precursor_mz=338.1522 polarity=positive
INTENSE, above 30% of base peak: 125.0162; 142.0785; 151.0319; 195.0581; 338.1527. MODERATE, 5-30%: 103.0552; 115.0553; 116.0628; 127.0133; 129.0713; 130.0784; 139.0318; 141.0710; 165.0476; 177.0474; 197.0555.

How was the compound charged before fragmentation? [M+H]+
Neutral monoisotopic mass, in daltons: 337.1445
Identify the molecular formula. C18H24ClNO3
Which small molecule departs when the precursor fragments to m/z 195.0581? C7H13NO2
Substructures: amide; benzene ring; aryl chloride
Canonical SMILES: CC(NC(=O)C1(c2ccccc2Cl)CCOCC1)C1CCCO1
Instrument: Bruker timsTOF Pro 2
Which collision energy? 20/40/60 eV combined
Collision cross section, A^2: 171.1
